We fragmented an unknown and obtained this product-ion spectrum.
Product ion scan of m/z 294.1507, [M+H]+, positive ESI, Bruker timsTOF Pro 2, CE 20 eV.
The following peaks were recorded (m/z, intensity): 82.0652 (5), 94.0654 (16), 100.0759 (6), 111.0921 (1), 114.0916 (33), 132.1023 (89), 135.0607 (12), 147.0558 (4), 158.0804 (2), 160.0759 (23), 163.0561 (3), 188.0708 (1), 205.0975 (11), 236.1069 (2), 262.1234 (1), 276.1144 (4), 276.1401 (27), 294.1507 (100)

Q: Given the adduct [M+H]+, what is the neutral mass? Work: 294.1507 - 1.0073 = 293.1434 Da.
A 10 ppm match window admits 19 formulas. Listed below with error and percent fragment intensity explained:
C16H20FNO3 +2.4 ppm, 88%
C19H19NO2 +6.3 ppm, 74%
C9H17F2N7O2 +7.7 ppm, 81%
The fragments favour C16H20FNO3 (+2.4 ppm; RDBE 7).
So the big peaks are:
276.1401 C16H19FNO2+, loss of water (H2O)
160.0759 C10H10NO+, loss of C6H11FO2
132.1023 C6H14NO2+, loss of C10H7FO
114.0916 C6H12NO+, loss of C10H9FO2
94.0654 C6H8N+, loss of C10H13FO3
In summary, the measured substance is COC1CC(CO)N(C(=O)CC=Cc2ccccc2F)C1, of composition C16H20FNO3.
Chiral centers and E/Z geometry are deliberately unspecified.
